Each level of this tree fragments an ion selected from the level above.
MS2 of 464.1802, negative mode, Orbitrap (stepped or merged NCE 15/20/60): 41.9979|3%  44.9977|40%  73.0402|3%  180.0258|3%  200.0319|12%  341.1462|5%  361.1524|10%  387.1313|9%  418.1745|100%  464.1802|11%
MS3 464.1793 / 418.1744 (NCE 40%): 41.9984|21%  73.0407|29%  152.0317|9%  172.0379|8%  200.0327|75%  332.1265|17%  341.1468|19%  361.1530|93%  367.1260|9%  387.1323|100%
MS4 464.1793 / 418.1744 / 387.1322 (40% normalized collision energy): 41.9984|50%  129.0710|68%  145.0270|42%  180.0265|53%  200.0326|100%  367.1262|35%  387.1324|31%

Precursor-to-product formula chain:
C23H25F3N3O4-, minus CH2O2 gives C22H23F3N3O2-, minus CH5N gives C21H18F3N2O2-
Question: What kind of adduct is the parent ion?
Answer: [M+HCOO]-
Question: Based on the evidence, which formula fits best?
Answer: C22H24F3N3O2
Question: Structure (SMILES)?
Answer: O=C(NC)N1CCCC(c2cccc(C(=O)NCc3ccc(C(F)(F)F)cc3)c2)C1
Question: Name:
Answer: N-METHYL-3-[3-({[4-(TRIFLUOROMETHYL)PHENYL]METHYL}CARBAMOYL)PHENYL]PIPERIDINE-1-CARBOXAMIDE
